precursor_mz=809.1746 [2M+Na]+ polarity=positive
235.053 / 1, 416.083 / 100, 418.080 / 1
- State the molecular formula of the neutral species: C16H19N5O3S2
- Formula, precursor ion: C32H38N10NaO6S4+
- Instrument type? Bruker timsTOF Pro 2
- Which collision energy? 40 eV
- CCS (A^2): 285.8
